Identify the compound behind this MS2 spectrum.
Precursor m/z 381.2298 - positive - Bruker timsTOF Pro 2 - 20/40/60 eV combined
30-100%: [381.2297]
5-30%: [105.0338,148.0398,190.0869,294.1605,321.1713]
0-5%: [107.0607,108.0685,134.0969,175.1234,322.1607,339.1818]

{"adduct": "[M+H]+", "formula": "C22H28N4O2", "smiles": "CC(C)NC(=O)c1ccc(C(=O)NCC2CCN(c3ccncc3)CC2)cc1", "name": "N1-(propan-2-yl)-N4-{[1-(pyridin-4-yl)piperidin-4-yl]methyl}benzene-1,4-dicarboxamide"}
